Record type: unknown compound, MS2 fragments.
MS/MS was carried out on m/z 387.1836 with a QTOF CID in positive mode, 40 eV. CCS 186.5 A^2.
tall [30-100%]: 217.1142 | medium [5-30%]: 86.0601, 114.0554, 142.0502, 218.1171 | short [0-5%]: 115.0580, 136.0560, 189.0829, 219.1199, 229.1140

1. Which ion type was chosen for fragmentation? [M+H]+
2. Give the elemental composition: C20H23FN4O3
3. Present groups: amide; lactam; benzene ring; morpholine; imidazole; aryl fluoride
4. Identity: 4-(2-{2-[1-(3-fluorophenyl)-1H-imidazol-2-yl]-3,3-dimethylazetidin-1-yl}-2-oxoethyl)morpholin-3-one
5. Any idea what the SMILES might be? CC1(C)CN(C(=O)CN2CCOCC2=O)C1c1nccn1-c1cccc(F)c1
